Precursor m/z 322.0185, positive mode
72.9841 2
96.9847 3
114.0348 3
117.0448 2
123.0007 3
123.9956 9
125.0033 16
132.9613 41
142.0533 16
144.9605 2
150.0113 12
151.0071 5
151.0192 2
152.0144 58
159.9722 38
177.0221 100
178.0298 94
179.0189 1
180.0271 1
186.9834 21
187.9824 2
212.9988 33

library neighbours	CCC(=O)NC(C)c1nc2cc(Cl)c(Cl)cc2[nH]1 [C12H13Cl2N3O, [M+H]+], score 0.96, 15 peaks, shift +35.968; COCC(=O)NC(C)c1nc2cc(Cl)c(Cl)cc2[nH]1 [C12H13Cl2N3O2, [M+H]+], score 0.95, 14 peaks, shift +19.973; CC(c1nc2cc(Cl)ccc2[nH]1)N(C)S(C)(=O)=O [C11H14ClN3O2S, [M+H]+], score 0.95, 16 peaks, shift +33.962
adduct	[M+H]+
formula	C11H13Cl2N3O2S
fragments	212.9988 C9H7Cl2N2+; 186.9834 C7H5Cl2N2+; 177.0221 C9H6ClN2+; 142.0533 C9H6N2+
smiles	Clc1cc2nc(C(C)NS(=O)(=O)CC)[nH]c2cc1Cl
instrument	Bruker timsTOF Pro 2
collision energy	60 eV
ccs	170.1
